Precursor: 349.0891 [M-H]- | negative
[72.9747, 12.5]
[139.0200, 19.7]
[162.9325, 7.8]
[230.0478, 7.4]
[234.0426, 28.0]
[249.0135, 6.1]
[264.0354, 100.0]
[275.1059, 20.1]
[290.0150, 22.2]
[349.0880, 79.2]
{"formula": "C16H19ClN4OS", "class": "Thioethers / Aryl thioethers", "smiles": "CCCNC(=O)CSc1cc(NCc2ccc(Cl)cc2)ncn1", "instrument": "Orbitrap ID-X", "collision_energy": "NCE 20"}
